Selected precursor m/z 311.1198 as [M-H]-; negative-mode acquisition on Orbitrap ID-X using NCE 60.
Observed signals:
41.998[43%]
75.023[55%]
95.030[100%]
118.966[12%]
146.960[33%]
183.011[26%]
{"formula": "C18H17FN2O2", "smiles": "C(NC(=O)c1ccccc1F)C1CC(=O)N(c2ccccc2)C1"}
